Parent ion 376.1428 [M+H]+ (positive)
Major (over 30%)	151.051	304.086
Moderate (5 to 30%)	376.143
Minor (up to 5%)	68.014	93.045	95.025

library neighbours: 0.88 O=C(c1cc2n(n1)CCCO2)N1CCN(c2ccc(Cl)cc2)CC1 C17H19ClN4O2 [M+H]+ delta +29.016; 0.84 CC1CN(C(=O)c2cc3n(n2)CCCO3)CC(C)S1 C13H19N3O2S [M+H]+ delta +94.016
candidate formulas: C19H22ClN3O3 (+1.5 ppm), C11H26ClN5O5S (+3.2 ppm), C14H22FN5O4S (-5.7 ppm), C13H20F2N7O2P (-7.7 ppm); 99 CHNOPSFCl formulas within 10 ppm
formula: C19H22ClN3O3
fragments: 304.086 C15H15ClN3O2+, 151.051 C7H7N2O2+
smiles: CC1(C)COC(c2ccccc2Cl)CN1C(=O)c1cc2n(n1)CCCO2
instrument: Bruker timsTOF Pro 2
collision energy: 20/40/60 eV combined
ccs: 184.9
